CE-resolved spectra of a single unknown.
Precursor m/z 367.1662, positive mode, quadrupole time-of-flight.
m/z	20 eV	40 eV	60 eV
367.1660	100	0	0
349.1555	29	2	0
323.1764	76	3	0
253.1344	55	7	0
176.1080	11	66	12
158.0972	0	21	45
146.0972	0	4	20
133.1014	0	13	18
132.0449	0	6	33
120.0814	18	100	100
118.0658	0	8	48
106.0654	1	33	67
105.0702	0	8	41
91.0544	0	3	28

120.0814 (C8H10N+) becomes the base peak at high energy, while 367.1660 (C21H23N2O4+) holds that role at low energy.
ADDUCT	[M+H]+
FRAGMENTS	349.1555 C21H21N2O3+; 323.1764 C20H23N2O2+; 253.1344 C16H17N2O+; 176.1080 C11H14NO+; 158.0972 C11H12N+; 146.0972 C10H12N+; 132.0449 C8H6NO+; 120.0814 C8H10N+
FORMULA	C21H22N2O4
NAME	2-({4-[2-(2,3-dihydro-1H-indol-1-yl)-2-oxoethyl]phenyl}carbamoyl)-2,2-dimethylacetic acid
SMILES	CC(C)(C(=O)O)C(=O)Nc1ccc(CC(=O)N2CCc3ccccc32)cc1
